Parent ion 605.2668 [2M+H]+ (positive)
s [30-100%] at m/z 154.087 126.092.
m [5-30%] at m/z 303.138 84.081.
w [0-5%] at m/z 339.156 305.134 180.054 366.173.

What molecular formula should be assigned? C13H22N2O4S. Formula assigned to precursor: C26H45N4O8S2+. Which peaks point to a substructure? 84.081 = tetrahydropyridinium (piperidine type). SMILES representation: CC(=O)N1CCCCC1C(=O)NCC1(S(C)(=O)=O)CC1. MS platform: Bruker timsTOF Pro 2. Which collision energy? 20/40/60 eV combined. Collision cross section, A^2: 241.3.
